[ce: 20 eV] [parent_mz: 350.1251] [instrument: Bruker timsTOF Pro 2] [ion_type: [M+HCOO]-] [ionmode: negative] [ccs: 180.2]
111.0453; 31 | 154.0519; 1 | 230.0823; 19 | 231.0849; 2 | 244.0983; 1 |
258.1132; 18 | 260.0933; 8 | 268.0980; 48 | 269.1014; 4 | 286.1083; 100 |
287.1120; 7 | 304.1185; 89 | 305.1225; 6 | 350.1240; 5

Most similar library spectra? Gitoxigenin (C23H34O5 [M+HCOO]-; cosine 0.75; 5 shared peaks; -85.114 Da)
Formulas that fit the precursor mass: C12H15F4N5 (+1.8 ppm), C16H19NO5 (+1.9 ppm), C14H21F2NO2S (+2.6 ppm), C9H19F4N5S (-9.3 ppm); 30 CHNOPSFCl formulas within 10 ppm
Which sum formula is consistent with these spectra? C16H19NO5
Annotate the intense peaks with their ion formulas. 304.1185 C16H18NO5-; 286.1083 C16H16NO4-; 268.0980 C16H14NO3-; 260.0933 C14H14NO4-; 258.1132 C15H16NO3-; 230.0823 C13H12NO3-; 111.0453 C6H7O2-
What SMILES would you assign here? O=C(NC1CCOc2ccccc21)C1=CC(O)C(O)C(O)C1
